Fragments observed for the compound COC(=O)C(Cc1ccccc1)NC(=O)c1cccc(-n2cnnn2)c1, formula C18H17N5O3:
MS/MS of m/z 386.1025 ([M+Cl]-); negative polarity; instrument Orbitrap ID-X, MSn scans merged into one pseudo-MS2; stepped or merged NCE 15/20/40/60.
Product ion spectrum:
- BIG PEAKS (30-100%): 116.038, 350.124, 117.045
- MID-SIZE PEAKS (5-30%): 155.048, 230.056, 262.097, 144.032, 170.035, 172.051, 318.098, 142.040, 199.038, 171.043, 386.101, 290.092, 322.118, 119.024
- SMALL PEAKS (0-5%): 198.030, 41.998, 219.092
